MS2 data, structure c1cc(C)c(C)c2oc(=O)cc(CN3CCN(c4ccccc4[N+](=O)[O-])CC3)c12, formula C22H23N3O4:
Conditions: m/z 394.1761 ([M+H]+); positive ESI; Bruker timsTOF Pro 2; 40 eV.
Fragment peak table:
Major (> 30 %): 119.0609 [C7H7N2+], 159.0811 [C11H11O+], 172.0879 [C10H10N3+] | Moderate (5–30 %): 128.0625 [C10H8+], 131.0610 [C8H7N2+], 131.0860 [C10H11+], 132.0680 [C8H8N2+], 133.0758 [C8H9N2+], 135.0552 [C7H7N2O+], 143.0861 [C11H11+], 145.0752 [C9H9N2+], 165.0662 [C8H9N2O2+], 174.1018 [C10H12N3+], 175.0758 [C11H11O2+], 187.0758 [C12H11O2+], 188.0825 [C10H10N3O+], 189.0905 [C12H13O2+], 190.0977 [C10H12N3O+], 230.1182 [C14H16NO2+], 242.1180 [C15H16NO2+]
